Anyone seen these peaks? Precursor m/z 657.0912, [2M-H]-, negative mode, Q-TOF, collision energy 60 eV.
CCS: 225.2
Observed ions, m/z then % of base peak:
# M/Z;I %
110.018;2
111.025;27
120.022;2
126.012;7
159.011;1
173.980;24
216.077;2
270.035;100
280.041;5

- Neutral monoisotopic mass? 329.0482
- Suggest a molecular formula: C12H12FN3O5S
- Does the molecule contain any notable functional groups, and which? carboxylic acid, sulfonamide, benzene ring, pyrazole, aryl fluoride
- Top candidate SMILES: O(CC(=O)O)c1ccc(S(=O)(=O)Nc2ccn(C)n2)cc1F
- What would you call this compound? 2-{2-fluoro-4-[(1-methyl-1H-pyrazol-3-yl)sulfamoyl]phenoxy}acetic acid
